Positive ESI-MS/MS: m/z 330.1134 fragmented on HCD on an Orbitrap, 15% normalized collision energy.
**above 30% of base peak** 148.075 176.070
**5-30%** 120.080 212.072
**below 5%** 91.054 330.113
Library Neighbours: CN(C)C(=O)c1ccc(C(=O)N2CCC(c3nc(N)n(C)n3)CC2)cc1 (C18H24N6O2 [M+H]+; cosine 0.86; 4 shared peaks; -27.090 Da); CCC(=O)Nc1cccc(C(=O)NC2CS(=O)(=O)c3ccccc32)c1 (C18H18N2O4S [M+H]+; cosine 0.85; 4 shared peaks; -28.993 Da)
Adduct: [M+H]+
Neutral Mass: 329.1063
Formula: C18H16FNO4
Precursor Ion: C18H17FNO4+
Fragments: 176.070 C10H10NO2+, 148.075 C9H10NO+, 120.080 C8H10N+
Diagnostic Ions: 91.054 = benzyl/tropylium
Smiles: O=C(Cc1ccccc1)NCC(=O)OCC(=O)c1ccc(F)cc1
